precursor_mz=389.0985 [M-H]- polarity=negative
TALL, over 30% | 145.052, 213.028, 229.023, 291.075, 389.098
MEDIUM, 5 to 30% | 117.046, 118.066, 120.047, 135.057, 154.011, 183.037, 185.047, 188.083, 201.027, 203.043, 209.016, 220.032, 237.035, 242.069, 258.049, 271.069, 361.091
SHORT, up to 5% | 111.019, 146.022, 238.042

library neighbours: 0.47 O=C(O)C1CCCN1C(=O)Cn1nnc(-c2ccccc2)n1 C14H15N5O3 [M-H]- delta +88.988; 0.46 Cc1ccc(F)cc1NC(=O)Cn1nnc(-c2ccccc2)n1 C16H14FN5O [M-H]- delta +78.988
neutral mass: 390.1052
formula: C17H13F3N6O2
groups: amide; benzene ring; aryl fluoride
smiles: O=C(Cn1nnc(-c2ccccc2)n1)NCC(=O)Nc1ccc(F)c(F)c1F
name: 2-(5-phenyl-2H-1,2,3,4-tetrazol-2-yl)-N-{[(2,3,4-trifluorophenyl)carbamoyl]methyl}acetamide
instrument: Bruker timsTOF Pro 2
collision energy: 20 eV
ccs: 188.4
